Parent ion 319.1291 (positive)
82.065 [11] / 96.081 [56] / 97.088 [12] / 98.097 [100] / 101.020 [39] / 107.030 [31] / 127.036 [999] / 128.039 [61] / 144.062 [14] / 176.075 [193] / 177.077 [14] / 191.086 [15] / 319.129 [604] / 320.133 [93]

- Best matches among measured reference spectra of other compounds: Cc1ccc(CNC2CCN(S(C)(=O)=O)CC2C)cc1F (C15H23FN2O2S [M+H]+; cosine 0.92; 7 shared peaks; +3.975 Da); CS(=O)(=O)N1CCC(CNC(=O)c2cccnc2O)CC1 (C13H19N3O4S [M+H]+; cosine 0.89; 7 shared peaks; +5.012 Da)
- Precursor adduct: [M+H]+
- What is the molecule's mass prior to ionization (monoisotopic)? 318.1214
- Possible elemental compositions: C14H20F2N2O2S (+1.5 ppm), C15H23ClO5 (-5.0 ppm), C14H17F3N2O3 (+8.5 ppm), C13H22N2O5S (-9.8 ppm); 58 CHNOPSFCl formulas within 10 ppm
- Anyone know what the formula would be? C14H20F2N2O2S
- Parent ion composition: C14H21F2N2O2S+
- What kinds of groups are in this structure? secondary amine; sulfonamide; benzene ring; piperidine; aryl fluoride
- Canonical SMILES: C1C(C)C(NCc2ccc(F)cc2F)CCN1S(C)(=O)=O
- Which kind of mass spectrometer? Bruker timsTOF Pro 2
- CE: 20/40/60 eV combined
- CCS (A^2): 165.6
